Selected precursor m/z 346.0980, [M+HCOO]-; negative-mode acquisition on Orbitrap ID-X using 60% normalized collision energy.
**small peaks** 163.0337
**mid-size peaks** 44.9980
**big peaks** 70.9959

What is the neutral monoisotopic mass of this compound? 301.0997
State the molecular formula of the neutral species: C14H15N5OS
What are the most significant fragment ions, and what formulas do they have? 163.0337 C8H7N2S-
Enter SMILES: Cc1nc(-n2cccc2)sc1C(=O)NCCn1cccn1
